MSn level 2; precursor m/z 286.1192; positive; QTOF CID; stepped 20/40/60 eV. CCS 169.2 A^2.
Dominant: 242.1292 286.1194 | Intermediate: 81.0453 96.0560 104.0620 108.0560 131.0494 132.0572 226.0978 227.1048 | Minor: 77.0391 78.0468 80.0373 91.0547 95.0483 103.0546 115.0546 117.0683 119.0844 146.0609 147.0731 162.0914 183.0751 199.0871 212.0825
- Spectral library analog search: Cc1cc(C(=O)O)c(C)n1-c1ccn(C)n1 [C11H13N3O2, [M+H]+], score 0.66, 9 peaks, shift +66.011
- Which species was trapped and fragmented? [M+H]+
- Molecule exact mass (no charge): 285.1113
- Which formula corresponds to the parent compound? C15H15N3O3
- Key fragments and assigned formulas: 242.1292 C14H16N3O+; 226.0978 C13H12N3O+; 132.0572 C7H6N3+; 131.0494 C9H7O+; 108.0560 C5H6N3+; 104.0620 C8H8+; 96.0560 C4H6N3+; 81.0453 C4H5N2+
- Can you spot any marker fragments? 91.0547 = benzyl/tropylium
- Annotation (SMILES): COc1cccc2c1CCN(c1ncncc1C(=O)O)C2
